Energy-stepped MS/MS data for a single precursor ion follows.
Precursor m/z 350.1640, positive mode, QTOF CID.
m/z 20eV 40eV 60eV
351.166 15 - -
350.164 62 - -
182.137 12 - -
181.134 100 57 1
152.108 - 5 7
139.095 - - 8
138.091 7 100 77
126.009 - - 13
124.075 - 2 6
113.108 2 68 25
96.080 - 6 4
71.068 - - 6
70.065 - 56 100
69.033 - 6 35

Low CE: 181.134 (C10H17N2O+) most intense. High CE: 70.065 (C4H8N+) most intense.
adduct: [M+H]+
fragments: 181.134 C10H17N2O+; 138.091 C8H12NO+; 126.009 C6H5ClN+; 113.108 C6H13N2+; 70.065 C4H8N+; 69.033 C4H5O+
formula: C18H24ClN3O2
smiles: O=C(CCN1CCC(NC(=O)C2CC2)CC1)Nc1ccc(Cl)cc1
